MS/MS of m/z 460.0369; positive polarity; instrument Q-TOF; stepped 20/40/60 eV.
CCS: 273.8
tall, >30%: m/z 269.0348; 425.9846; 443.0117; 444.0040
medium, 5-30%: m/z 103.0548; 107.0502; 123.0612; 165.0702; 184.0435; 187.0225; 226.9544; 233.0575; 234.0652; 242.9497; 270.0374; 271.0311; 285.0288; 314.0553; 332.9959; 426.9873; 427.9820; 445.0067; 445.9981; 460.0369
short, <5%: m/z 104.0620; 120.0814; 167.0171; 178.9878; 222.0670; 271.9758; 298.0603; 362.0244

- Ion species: [M+NH4]+
- Neutral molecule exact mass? 442.0036
- Which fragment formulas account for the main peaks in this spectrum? 443.0117 C15H15ClF3N2O4S2+, 425.9846 C15H12ClF3NO4S2+, 103.0548 C8H7+
- Neutral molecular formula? C15H14ClF3N2O4S2
- Canonical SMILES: NS(=O)(=O)c1ccc(CCNS(=O)(=O)c2ccc(Cl)cc2C(F)(F)F)cc1
